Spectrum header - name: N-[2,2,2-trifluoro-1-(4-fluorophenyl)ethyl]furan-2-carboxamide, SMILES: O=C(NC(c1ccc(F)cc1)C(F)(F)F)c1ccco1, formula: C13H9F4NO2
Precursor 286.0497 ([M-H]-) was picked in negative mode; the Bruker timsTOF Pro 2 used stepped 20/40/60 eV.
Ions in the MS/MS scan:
  246.038   100
  266.043   68
  226.031   43
  198.035   36
  198.017   32
  286.052   15
  144.026   11
  218.042   11
  150.035   10
  170.040   9
  150.017   7
  124.017   5
  77.004   5
  245.027   4
  217.030   4
  180.028   4
CCS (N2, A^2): 157.4
